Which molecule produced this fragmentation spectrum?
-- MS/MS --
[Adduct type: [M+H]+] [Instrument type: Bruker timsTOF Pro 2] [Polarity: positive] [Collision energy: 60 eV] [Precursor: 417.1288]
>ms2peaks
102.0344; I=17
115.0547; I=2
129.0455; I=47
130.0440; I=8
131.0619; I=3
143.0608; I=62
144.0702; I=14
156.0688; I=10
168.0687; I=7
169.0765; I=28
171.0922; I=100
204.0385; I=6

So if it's [M+H]+, the molecule itself is 417.1288 - 1.0073 = 416.1215 Da.
Accurate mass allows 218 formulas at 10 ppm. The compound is C19H15F3N6O2 (+1.6 ppm, 14 rings plus double bonds).
The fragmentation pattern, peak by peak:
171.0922 C11H11N2+, loss of C8H5F3N4O2
169.0765 C11H9N2+, loss of C8H7F3N4O2
143.0608 C9H7N2+, loss of C10H9F3N4O2
The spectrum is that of 2-(2-{3-[5-(2,2,2-trifluoroethoxy)pyrazin-2-yl]-1,2,4-oxadiazol-5-yl}propyl)quinoxaline, C19H15F3N6O2, SMILES CC(Cc1cnc2ccccc2n1)c1nc(-c2cnc(OCC(F)(F)F)cn2)no1.
Other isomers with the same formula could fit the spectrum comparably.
